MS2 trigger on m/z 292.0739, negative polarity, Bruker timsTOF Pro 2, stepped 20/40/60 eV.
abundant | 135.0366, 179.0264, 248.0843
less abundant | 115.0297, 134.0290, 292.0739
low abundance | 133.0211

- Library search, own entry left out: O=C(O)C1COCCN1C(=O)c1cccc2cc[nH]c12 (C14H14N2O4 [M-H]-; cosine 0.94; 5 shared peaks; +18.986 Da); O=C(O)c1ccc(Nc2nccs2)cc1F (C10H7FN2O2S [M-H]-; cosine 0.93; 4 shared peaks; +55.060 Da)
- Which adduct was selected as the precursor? [M-H]-
- Formulas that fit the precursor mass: C13H12FN3O4 (0.0 ppm), C15H16ClNO3 (-2.4 ppm), C10H19ClF3NOS (-5.5 ppm); 43 CHNOPSFCl formulas within 10 ppm
- Elemental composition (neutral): C13H12FN3O4
- Assign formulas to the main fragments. 248.0843 C12H11FN3O2-; 135.0366 C7H4FN2-; 134.0290 C7H3FN2-; 115.0297 C7H3N2-
- Detected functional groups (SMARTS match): carboxylic acid, amide, benzene ring, morpholine, imidazole, aryl fluoride
- In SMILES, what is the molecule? O=C(O)C1COCCN1C(=O)c1cc(F)cc2[nH]cnc12
